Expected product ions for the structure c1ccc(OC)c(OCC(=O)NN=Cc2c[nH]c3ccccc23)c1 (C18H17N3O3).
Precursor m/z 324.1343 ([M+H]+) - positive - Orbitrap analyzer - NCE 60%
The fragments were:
144.068 = 999 [C9H8N2+] / 170.060 = 867 / 143.060 = 808 [C9H7N2+] / 130.065 = 411 [C9H8N+] / 116.049 = 347 [C8H6N+] / 122.036 = 328 / 142.052 = 311 [C9H6N2+] / 172.087 = 258 [C10H10N3+] / 159.079 = 225 [C9H9N3+] / 132.068 = 187 [C8H8N2+] / 117.057 = 179 [C8H7N+] / 143.073 = 146
